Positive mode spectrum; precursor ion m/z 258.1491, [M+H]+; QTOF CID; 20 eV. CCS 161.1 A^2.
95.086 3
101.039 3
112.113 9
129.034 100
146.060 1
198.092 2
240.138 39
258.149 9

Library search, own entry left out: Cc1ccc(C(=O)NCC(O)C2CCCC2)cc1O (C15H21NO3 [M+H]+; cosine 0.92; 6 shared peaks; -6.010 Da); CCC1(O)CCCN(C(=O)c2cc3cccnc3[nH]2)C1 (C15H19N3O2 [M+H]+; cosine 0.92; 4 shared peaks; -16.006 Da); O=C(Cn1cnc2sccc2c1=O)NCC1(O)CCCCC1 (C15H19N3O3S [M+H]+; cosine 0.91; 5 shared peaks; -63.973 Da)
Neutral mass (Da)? 257.1416
MolecularFormula: C16H19NO2
In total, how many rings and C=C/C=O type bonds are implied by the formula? 8
Structure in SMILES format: C#Cc1ccc(C(=O)N2CCCC2C(O)CC)cc1
Any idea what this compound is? 1-[(2R)-1-(4-ethynylbenzoyl)pyrrolidin-2-yl]propan-1-ol
